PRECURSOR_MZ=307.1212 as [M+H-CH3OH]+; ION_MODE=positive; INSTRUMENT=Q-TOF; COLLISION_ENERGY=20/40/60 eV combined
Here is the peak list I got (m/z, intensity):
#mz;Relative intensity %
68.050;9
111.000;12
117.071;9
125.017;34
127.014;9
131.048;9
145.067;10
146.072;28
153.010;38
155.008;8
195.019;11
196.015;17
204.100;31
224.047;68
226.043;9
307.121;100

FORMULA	C17H23ClN2O3
SMILES	COC1(CNC(=O)N2CCC(Oc3ccccc3Cl)C2)CCC1
